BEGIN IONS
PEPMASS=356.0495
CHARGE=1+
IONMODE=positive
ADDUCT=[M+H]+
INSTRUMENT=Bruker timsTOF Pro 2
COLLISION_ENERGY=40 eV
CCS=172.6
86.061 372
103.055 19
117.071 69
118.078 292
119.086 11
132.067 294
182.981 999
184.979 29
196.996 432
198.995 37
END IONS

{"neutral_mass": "355.0419", "precursor_ion": "C15H19BrNO4+", "fragments": "196.996 C9H10Br+, 182.981 C8H8Br+, 86.061 C4H8NO+", "formula": "C15H18BrNO4", "rdbe": "7", "groups": "carboxylic acid; amide; benzene ring; morpholine; aryl bromide", "smiles": "Cc1cc(CCC(=O)N2CCOC(C(=O)O)C2)ccc1Br"}
